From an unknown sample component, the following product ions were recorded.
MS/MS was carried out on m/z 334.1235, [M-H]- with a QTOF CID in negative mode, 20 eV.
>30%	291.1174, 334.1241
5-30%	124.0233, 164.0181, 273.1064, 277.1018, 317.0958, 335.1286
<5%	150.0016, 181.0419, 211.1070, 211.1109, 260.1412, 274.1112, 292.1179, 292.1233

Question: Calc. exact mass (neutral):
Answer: 335.1304
Question: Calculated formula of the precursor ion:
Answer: C16H20N3O3S-
Question: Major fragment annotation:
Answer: 291.1174 C15H19N2O2S-; 277.1018 C14H17N2O2S-; 273.1064 C15H17N2OS-; 164.0181 C8H6NOS-; 124.0233 C6H6NS-
Question: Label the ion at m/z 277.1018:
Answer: C14H17N2O2S-
Question: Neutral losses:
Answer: CHNO (isocyanic acid) to 291.1174
Question: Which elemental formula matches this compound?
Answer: C16H21N3O3S
Question: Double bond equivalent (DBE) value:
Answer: 8
Question: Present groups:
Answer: amide, lactam, thioether, benzene ring
Question: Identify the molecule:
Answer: 2-({2-[2-(2-oxoazepan-1-yl)acetamido]phenyl}sulfanyl)acetamide
Question: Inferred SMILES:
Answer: NC(=O)CSc1ccccc1NC(=O)CN1CCCCCC1=O
